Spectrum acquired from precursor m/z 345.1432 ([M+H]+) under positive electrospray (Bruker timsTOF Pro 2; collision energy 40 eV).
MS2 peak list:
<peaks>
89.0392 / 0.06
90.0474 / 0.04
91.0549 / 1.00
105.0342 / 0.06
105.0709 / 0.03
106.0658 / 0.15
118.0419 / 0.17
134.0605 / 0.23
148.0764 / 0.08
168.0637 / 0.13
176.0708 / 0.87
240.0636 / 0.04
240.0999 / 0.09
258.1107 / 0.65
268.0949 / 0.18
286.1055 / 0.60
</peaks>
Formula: C16H19F3N2O3
Smiles: CC(=O)NCc1ccc(C(=O)N2CCCC(O)(C(F)(F)F)C2)cc1
